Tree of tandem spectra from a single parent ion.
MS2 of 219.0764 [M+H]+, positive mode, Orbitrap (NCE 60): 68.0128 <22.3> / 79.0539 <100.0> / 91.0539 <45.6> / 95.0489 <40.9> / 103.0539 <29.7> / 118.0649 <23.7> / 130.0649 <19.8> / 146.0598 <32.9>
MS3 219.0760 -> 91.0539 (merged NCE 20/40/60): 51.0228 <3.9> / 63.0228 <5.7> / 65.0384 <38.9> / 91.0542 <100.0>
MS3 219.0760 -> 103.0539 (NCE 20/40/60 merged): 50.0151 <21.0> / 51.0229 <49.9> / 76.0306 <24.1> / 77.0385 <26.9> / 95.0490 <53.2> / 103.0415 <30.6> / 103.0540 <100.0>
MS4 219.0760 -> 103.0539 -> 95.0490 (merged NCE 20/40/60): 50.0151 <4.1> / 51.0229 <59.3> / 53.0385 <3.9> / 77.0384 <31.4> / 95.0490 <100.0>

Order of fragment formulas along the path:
C11H11N2O3+ -(C4H4N2O3)-> C7H7+
{"formula": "C11H10N2O3", "smiles": "Cc1ccc(-n2[nH]c(C(=O)O)cc2=O)cc1"}
